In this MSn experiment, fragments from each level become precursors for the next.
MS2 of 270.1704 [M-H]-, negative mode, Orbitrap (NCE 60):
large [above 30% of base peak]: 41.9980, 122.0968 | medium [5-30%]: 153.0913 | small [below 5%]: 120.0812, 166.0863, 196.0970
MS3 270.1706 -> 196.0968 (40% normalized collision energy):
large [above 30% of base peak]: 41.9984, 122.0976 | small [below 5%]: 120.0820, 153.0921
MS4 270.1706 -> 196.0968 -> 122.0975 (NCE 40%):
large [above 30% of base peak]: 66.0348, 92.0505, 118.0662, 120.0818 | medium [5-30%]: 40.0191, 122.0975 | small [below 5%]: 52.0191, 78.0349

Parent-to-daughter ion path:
C14H24NO4- -(C4H10O)-> C10H14NO3- -(C2H2O3)-> C8H12N-
Q: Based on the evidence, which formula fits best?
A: C14H25NO4
Q: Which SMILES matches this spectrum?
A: CC(C)(C)OC(=O)NC(CC1CCCCC1)C(=O)O
Q: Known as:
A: Boc-dl-cha-oh
